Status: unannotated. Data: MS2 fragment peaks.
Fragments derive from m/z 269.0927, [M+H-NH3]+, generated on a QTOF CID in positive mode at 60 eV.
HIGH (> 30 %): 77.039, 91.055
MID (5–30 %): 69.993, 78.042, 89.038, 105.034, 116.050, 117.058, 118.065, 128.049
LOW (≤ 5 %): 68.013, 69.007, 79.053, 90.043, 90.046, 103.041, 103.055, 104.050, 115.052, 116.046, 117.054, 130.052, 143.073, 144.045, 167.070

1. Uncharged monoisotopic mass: 285.1113
2. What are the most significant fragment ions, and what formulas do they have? 128.049 C9H6N+; 118.065 C8H8N+; 117.058 C8H7N+; 116.050 C8H6N+; 77.039 C6H5+
3. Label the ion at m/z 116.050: C8H6N+
4. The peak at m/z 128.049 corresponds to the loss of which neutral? C6H7NO3
5. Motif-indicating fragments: 77.039 = phenyl
6. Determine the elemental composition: C15H15N3O3
7. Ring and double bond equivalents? 10
8. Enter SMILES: NC(=O)C1CCC1C(=O)Nc1cc(-c2ccccc2)on1
